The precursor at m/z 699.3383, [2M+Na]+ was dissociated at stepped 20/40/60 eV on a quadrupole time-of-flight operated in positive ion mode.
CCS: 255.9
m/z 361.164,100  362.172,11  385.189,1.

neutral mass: 338.1743
formula: C19H22N4O2
fragments: 361.164 C19H22N4NaO2+
